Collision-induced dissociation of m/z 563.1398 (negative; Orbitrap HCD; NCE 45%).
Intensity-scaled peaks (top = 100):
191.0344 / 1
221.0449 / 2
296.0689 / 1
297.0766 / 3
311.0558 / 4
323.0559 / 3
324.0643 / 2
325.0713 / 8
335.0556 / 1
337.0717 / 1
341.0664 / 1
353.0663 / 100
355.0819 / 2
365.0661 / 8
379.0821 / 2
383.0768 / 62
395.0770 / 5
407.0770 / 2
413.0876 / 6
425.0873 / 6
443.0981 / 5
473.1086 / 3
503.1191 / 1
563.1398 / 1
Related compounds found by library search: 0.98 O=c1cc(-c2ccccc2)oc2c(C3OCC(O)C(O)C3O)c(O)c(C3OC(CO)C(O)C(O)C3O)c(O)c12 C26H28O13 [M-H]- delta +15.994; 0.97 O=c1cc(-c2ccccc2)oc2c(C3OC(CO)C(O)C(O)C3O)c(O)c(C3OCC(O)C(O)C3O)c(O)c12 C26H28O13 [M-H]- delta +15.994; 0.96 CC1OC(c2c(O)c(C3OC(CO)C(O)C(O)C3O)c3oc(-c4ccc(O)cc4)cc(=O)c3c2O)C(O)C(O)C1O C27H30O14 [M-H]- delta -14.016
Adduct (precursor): [M-H]-
Candidate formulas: C20H35ClFN2O9PS (-0.5 ppm), C26H28O14 (-1.5 ppm), C17H35F2O14PS (+3.1 ppm), C27H30ClFN2O6S (-4.7 ppm); 378 CHNOPSFCl formulas within 5 ppm
Formula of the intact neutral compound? C26H28O14
Which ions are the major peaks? 443.0981 C22H19O10-, 425.0873 C22H17O9-, 413.0876 C21H17O9-, 395.0770 C21H15O8-, 383.0768 C20H15O8-, 365.0661 C20H13O7-, 353.0663 C19H13O7-, 325.0713 C18H13O6-
NEUTRAL_LOSSES: C6H12O6 (a hexose) to 383.0768
Structural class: Phenylpropanoids and polyketides > Flavonoids > Flavonoid glycosides
Identify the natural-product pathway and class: Shikimates and Phenylpropanoids; Flavonoids; Flavones
Propose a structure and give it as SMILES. c12oc(-c3ccc(O)cc3)cc(=O)c1c(O)c(C1OCC(O)C(O)C1O)c(O)c2C1OC(CO)C(O)C(O)C1O
Q: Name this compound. Vicenin-1
What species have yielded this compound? Passiflora incarnata, Vicia faba, Vitex polygama, Trigonella foenum-graecum and 36 more
